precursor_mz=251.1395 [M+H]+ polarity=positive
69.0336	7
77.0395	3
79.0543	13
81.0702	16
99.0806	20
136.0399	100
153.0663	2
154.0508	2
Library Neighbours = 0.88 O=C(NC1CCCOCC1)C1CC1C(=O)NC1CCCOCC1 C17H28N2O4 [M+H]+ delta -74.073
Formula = C13H18N2O3
Precursor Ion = C13H19N2O3+
Fragments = 136.0399 C7H6NO2+, 99.0806 C6H11O+, 81.0702 C6H9+, 79.0543 C6H7+, 69.0336 C4H5O+
Rdbe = 6
Smiles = CC(NC(=O)c1cc(C2CC2)on1)C1CCCO1
Instrument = Bruker timsTOF Pro 2
Collision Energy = 40 eV
Ccs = 157.3
